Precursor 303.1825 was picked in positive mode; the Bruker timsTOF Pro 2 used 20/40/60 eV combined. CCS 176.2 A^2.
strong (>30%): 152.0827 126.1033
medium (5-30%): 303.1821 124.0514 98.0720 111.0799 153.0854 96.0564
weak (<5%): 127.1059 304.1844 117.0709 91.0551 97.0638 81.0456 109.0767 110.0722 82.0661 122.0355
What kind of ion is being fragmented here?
[M+H]+
Give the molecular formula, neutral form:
C16H22N4O2
Q: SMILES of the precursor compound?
CCc1cc(NC(=O)NC(CO)Cc2ccccc2)n(C)n1
